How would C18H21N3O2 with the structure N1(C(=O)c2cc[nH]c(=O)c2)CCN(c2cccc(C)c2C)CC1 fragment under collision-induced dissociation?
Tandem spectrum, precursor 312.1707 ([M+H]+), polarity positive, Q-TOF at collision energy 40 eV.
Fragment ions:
>30%: 122.0243 [C6H4NO2+]; 94.0294 [C5H4NO+]; 148.1127 [C10H14N+]; 173.0717 [C10H9N2O+]; 133.0892 [C9H11N+]; 269.1291 [C16H17N2O2+]; 191.0823 [C10H11N2O2+]
5-30%: 147.0562 [C8H7N2O+]
